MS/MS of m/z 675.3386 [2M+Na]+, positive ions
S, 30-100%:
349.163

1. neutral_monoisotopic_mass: 326.1743
2. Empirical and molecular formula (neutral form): C18H22N4O2
3. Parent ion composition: C36H44N8NaO4+
4. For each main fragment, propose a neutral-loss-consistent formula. 349.163 C18H22N4NaO2+
5. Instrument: Bruker timsTOF Pro 2
6. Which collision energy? 20 eV
7. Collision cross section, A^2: 250.6
